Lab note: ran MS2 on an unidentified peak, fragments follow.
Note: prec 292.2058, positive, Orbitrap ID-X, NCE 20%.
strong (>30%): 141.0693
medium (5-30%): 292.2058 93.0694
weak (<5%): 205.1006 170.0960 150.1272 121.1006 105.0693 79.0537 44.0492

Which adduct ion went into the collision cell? [M+H]+
Proposed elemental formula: C21H25N
What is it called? terbinafine
Inferred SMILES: c1(CN(C)CC=CC#CC(C)(C)C)cccc2ccccc12
